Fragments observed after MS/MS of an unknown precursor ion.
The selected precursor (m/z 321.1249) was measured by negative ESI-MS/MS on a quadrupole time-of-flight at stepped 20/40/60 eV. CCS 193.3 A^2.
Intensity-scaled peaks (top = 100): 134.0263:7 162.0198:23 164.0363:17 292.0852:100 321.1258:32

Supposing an [M-H]- ion, M works out to 321.1249 + 1.0073 = 322.1322 Da.
Candidates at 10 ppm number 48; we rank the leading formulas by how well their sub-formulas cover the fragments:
C12H18N8OS -0.8 ppm, 100%
C19H18N2O3 +1.3 ppm, 100%
C16H19FN2O4 -2.2 ppm, 100%
C7H18F4N8S +3.3 ppm, 100%
Tie-break: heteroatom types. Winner C19H18N2O3 (+1.3 ppm, RDBE 12); runner-up C12H18N8OS needs more element kinds.
Formulas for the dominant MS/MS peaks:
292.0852 C17H12N2O3-, loss of C2H5
164.0363 C8H6NO3-, loss of C11H11N
162.0198 C8H4NO3-, loss of C11H13N
134.0263 C7H4NO2-, loss of C12H13NO
Suggested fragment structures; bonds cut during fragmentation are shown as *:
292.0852 *Oc1ccc(NC(=O)c2cncc3ccccc23)cc1CO
164.0363 *Oc1ccc(NC(*)=O)cc1CO
162.0198 *Oc1ccc(NC(*)=O)cc1CO
134.0263 *Nc1ccc(O*)c(CO)c1
It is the C19H18N2O3 compound drawn as c1cccc2c(C(=O)Nc3ccc(OCC)c(CO)c3)cncc12.
